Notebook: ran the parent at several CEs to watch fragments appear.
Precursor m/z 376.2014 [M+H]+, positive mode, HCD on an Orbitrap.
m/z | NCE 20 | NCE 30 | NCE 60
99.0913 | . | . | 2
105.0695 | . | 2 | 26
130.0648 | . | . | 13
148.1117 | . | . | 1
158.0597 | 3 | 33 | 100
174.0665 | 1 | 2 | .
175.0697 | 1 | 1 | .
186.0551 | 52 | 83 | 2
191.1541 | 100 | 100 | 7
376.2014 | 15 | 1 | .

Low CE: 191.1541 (C12H19N2+) most intense. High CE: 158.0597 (C10H8NO+) most intense.
{"fragments": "191.1541 C12H19N2+; 186.0551 C11H8NO2+; 158.0597 C10H8NO+; 130.0648 C9H8N+; 105.0695 C8H9+", "formula": "C23H25N3O2", "smiles": "O=C(Cc1cc2ccccc2[nH]c1=O)N1CCN(CCc2ccccc2)CC1"}
